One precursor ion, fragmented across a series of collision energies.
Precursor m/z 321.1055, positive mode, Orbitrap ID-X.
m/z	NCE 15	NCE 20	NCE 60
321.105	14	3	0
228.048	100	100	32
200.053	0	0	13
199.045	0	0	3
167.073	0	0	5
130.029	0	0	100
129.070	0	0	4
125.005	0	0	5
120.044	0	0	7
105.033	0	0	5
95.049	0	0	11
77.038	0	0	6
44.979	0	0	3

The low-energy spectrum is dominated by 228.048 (C13H10NOS+), the high-energy spectrum by 130.029 (C8H4NO+).
Question: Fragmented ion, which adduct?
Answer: [M+H]+
Question: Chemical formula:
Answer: C19H16N2OS
Question: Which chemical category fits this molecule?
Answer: Diazanaphthalenes / Benzodiazines
Question: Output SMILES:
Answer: Cc1ccc(C2Nc3ccccc3C(=O)N2c2ccccc2)s1
